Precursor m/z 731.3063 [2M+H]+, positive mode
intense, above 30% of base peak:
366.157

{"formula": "C19H19N5O3", "instrument": "Bruker timsTOF Pro 2", "collision_energy": "20 eV", "ccs": "255.0"}
